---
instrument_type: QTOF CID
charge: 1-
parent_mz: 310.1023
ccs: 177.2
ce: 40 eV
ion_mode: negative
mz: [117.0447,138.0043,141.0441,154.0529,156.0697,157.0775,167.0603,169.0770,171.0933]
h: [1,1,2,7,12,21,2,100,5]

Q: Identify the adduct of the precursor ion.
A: [M-H]-
Q: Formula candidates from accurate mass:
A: C17H17N3OS (+1.1 ppm), C13H20ClF2NO3 (-1.3 ppm), C16H22ClNOS (-4.8 ppm); 40 CHNOPSFCl formulas within 10 ppm
Q: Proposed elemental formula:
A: C17H17N3OS
Q: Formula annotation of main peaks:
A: 171.0933 C11H11N2-; 169.0770 C11H9N2-; 157.0775 C10H9N2-; 156.0697 C10H8N2-; 154.0529 C10H6N2-
Q: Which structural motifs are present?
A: amide; benzene ring; thiophene; imidazole
Q: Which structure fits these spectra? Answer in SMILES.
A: c1ccc2c(c1)nc(C1CC1)n2CC(=O)NCc1ccsc1
